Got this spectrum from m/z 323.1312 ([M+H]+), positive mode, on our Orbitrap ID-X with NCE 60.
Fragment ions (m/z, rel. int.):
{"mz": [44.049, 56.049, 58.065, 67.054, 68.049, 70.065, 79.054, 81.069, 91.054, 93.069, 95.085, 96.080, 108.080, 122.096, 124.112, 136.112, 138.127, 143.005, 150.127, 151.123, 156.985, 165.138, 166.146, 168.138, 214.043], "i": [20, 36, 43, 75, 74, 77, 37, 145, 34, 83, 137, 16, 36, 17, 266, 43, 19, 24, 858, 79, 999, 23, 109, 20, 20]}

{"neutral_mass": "322.1248", "formula": "C17H20ClFN2O", "smiles": "Fc1ccc(C(=O)N2CC(N3CC4CCCC4C3)C2)c(Cl)c1"}
